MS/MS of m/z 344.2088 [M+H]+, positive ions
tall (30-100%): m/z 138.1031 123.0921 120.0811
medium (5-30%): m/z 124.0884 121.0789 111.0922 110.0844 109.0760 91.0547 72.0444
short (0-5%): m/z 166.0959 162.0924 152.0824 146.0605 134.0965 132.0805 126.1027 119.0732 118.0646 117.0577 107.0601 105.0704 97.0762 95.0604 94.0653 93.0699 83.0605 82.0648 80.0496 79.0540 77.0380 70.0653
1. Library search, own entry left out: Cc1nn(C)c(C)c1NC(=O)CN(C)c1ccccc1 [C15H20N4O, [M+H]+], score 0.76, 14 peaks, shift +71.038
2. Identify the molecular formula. C18H25N5O2
3. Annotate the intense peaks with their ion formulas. 138.1031 C7H12N3+, 124.0884 C6H10N3+, 120.0811 C8H10N+
4. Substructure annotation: amide; aniline nitrogen; benzene ring; pyrazole
5. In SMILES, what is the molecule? Cc1cccc(N(CCC(N)=O)CC(=O)Nc2c(C)nn(C)c2C)c1
6. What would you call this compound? 3-[(3-methylphenyl)({[(1,3,5-trimethyl-1H-pyrazol-4-yl)carbamoyl]methyl})amino]propanamide
7. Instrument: Bruker timsTOF Pro 2
8. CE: 60 eV
9. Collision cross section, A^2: 186.5
